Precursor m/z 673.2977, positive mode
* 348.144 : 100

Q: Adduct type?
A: [2M+Na]+
Q: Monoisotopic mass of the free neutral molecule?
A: 325.1539
Q: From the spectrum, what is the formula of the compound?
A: C17H19N5O2
Q: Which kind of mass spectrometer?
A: Bruker timsTOF Pro 2
Q: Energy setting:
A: 40 eV
Q: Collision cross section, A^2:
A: 259.2
